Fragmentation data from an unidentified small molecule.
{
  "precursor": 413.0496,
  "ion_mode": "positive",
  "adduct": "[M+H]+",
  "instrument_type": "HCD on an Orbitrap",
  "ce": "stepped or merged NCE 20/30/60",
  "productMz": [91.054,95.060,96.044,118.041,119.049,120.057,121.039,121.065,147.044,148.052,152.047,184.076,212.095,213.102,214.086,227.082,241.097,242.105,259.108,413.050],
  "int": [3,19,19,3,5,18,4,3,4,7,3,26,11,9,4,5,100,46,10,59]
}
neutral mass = 412.0423
formula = C20H17BrN2O3
rdbe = 13
groups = amide; methoxy; benzene ring; pyridine; aryl bromide
name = 3-[(2-bromophenoxy)methyl]-4-methoxy-N-(3-pyridinyl)benzamide
smiles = c1(COc2ccccc2Br)cc(C(=O)Nc2cccnc2)ccc1OC
